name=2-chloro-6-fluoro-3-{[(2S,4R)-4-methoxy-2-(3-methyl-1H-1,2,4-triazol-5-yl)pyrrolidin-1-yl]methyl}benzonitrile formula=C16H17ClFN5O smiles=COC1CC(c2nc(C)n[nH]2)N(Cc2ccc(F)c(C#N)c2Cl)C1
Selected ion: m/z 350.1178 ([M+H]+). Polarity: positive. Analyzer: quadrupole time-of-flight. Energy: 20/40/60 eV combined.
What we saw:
strong (>30%): 168.002 [C8H4ClFN+] 350.118 [C16H18ClFN5O+] 267.071 [C13H13ClFN2O+]
medium (5-30%): 235.045 [C12H9ClFN2+] 318.093 [C15H14ClFN5+] 132.025 [C8H3FN+] 140.991 [C7H3ClF+]
weak (<5%): 84.056 [C3H6N3+] 133.033 [C8H4FN+] 241.055 [C11H11ClFN2O+] 134.072
CCS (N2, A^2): 173.8
